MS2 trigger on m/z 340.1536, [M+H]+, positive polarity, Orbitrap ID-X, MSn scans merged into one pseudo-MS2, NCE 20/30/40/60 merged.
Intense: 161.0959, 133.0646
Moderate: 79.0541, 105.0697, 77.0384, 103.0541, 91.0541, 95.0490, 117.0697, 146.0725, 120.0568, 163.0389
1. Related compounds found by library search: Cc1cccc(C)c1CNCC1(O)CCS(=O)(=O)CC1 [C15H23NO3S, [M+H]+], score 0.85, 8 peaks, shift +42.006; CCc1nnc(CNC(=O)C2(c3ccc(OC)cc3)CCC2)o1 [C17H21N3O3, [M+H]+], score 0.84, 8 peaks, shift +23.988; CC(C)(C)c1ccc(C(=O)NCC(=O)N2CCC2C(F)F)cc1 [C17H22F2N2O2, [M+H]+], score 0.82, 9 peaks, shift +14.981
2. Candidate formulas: C12H25N3O6S (-0.2 ppm), C15H22ClN5O2 (+0.4 ppm), C20H21NO4 (-2.2 ppm), C13H18FN7O3 (+2.4 ppm), C13H27ClN3O3P (-4.5 ppm); 26 CHNOPSFCl formulas within 5 ppm
3. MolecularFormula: C20H21NO4
4. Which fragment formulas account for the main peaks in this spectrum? 161.0959 C11H13O+; 133.0646 C9H9O+; 105.0697 C8H9+; 79.0541 C6H7+; 77.0384 C6H5+
5. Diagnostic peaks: 91.0541 = benzyl/tropylium, 77.0384 = phenyl
6. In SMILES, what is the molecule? C(c1ccc2c(c1)CCO2)C(C)NC(=O)c1ccc(C(=O)OC)cc1
